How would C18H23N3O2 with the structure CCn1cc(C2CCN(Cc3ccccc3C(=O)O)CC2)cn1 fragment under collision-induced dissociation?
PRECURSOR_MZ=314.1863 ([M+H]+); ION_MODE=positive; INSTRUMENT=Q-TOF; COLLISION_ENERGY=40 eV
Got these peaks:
77.039;4% <C6H5+>
79.055;7% <C6H7+>
84.082;5% <C5H10N+>
91.055;3% <C7H7+>
107.050;3% <C7H7O+>
119.050;10% <C8H7O+>
123.092;6% <C7H11N2+>
133.029;3% <C8H5O2+>
133.065;3%
135.045;100% <C8H7O2+>
135.092;4% <C8H11N2+>
146.061;19% <C9H8NO+>
163.123;3% <C10H15N2+>
174.092;3% <C11H12NO+>
180.150;4% <C10H18N3+>
296.177;3% <C18H22N3O+>
